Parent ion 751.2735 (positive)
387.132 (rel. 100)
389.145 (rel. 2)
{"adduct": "[2M+Na]+", "neutral_mass": "364.1423", "formula": "C21H20N2O4", "precursor_ion": "C42H40N4NaO8+", "fragments": "387.132 C21H20N2NaO4+", "instrument": "Bruker timsTOF Pro 2", "collision_energy": "60 eV", "ccs": "265.9"}
